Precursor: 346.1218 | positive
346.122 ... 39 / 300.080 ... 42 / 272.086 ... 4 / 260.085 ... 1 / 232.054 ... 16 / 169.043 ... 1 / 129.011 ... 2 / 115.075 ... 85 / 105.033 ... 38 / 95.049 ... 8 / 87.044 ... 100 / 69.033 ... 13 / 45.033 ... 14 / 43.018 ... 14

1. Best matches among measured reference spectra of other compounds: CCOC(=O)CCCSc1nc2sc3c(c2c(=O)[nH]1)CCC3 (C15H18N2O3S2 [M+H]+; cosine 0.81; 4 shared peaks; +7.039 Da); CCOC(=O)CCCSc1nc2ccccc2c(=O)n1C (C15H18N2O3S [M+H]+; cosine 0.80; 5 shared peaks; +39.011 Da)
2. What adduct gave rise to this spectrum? [M+H]+
3. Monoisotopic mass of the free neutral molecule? 345.1147
4. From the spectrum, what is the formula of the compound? C17H19N3O3S
5. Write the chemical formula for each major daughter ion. 300.080 C15H14N3O2S+, 232.054 C11H10N3OS+, 115.075 C6H11O2+, 105.033 C7H5O+, 87.044 C4H7O2+, 69.033 C4H5O+, 45.033 C2H5O+, 43.018 C2H3O+
6. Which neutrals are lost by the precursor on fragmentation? C2H6O (ethanol) to 300.080
7. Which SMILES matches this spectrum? CCOC(=O)CCCSc1ccc(NC(=O)c2ccccc2)nn1
8. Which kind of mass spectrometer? Orbitrap ID-X
9. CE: merged NCE 20/30/60
